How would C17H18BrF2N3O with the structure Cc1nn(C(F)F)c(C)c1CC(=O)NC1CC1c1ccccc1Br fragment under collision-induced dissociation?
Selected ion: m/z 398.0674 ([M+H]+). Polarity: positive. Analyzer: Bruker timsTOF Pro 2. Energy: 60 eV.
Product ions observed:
m/z 104.0313 [7] 109.0766 [100] 115.0547 [28] 116.0627 [49] 119.0585 [8] 139.0672 [15] 159.0735 [35] 168.9655 [23]
CCS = 187.5
